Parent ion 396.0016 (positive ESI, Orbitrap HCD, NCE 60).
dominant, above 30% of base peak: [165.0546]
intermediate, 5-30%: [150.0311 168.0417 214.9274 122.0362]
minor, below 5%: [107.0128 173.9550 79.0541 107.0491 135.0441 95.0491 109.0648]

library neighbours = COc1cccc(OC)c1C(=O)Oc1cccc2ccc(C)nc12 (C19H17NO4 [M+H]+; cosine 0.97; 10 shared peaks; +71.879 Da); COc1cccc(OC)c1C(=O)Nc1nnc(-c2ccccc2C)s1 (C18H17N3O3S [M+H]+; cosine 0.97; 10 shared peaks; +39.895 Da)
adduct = [M+H]+
formula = C15H14BrN3O3S
fragments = 214.9274 C6H4BrN2S+; 165.0546 C9H9O3+; 150.0311 C8H6O3+; 122.0362 C7H6O2+
name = N-[(5-bromopyridin-2-yl)carbamothioyl]-2,6-dimethoxybenzamide
smiles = COc1cccc(OC)c1C(=O)NC(=S)Nc1ccc(Br)cn1
